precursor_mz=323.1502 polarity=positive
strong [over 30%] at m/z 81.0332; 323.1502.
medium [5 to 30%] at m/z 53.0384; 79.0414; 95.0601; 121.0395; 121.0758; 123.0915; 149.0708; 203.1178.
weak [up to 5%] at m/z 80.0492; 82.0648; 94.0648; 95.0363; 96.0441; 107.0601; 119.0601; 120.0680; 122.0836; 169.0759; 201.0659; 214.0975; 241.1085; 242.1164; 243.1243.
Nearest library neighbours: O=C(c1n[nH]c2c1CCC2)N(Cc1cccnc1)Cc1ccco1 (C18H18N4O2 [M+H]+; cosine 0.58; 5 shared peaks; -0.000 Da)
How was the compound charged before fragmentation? [M+H]+
Which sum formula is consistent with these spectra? C18H18N4O2
Identify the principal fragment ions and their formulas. 123.0915 C7H11N2+; 121.0758 C7H9N2+; 121.0395 C6H5N2O+; 81.0332 C5H5O+; 53.0384 C4H5+
Resolved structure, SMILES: Cn1nc2c(c1C(=O)N(Cc1ccco1)c1ccccn1)CCC2
Which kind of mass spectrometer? Orbitrap ID-X
CE: merged NCE 20/30/60
